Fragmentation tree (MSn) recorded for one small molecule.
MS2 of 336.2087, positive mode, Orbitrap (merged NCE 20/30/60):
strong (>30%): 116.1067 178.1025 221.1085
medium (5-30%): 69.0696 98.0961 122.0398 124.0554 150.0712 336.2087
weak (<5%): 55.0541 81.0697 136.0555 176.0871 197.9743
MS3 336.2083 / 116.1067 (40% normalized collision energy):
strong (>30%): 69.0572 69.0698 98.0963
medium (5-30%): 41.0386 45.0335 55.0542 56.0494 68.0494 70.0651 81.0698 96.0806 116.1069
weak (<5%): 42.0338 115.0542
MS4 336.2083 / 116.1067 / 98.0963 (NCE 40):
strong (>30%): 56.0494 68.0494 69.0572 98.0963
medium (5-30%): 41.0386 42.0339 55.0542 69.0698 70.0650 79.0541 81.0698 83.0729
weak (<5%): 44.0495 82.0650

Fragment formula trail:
C18H27FN3O2+, minus C12H13FN2O gives C6H14NO+, minus H2O gives C6H12N+
Question: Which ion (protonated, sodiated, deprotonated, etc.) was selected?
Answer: [M+H]+
Question: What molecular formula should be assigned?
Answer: C18H26FN3O2
Question: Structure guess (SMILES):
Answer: CC(O)C1CCN(C(=O)NC2CCCN(c3ccccc3F)C2)C1
